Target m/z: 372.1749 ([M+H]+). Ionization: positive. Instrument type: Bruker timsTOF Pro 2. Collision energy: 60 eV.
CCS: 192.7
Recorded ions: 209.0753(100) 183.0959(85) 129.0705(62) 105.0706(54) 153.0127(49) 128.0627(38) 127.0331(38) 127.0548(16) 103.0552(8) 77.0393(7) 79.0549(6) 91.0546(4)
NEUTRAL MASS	371.1667
PRECURSOR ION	C20H26N3O2S+
FRAGMENTS	209.0753 C10H13N2OS+; 183.0959 C9H15N2S+; 129.0705 C10H9+
DIAGNOSTIC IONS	91.0546 = benzyl/tropylium, 77.0393 = phenyl
FORMULA	C20H25N3O2S
RDBE	10
GROUPS	alcohol; urea; benzene ring; pyrrolidine; thiazole
SMILES	CC1(C)CCc2nc(NC(=O)N3CC(O)CC3c3ccccc3)sc2C1
